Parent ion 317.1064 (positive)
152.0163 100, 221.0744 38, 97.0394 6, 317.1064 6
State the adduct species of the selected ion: [M+H]+
Possible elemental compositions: C15H16N4O2S (-0.9 ppm), C13H10F2N8 (-1.7 ppm), C17H17ClN2O2 (+4.0 ppm), C10H20O11 (-4.5 ppm); 28 CHNOPSFCl formulas within 5 ppm
Provide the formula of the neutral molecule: C15H16N4O2S
Major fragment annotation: 221.0744 C11H13N2OS+, 152.0163 C7H6NOS+, 97.0394 C4H5N2O+
Tentative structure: CSc1ncccc1C(=O)N1CCC(Oc2ncccn2)C1
Instrument: Orbitrap ID-X
CE: 20% (normalized)
